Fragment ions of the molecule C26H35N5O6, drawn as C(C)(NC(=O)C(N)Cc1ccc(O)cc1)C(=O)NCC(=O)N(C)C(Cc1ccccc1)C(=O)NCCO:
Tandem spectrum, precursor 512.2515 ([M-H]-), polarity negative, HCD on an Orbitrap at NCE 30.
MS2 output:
74.024	8
178.087	13
179.082	12
190.087	3
215.114	10
233.092	7
235.108	8
247.108	4
251.103	10
264.134	7
278.150	7
290.113	7
308.124	100
321.155	60
451.197	4
512.250	5
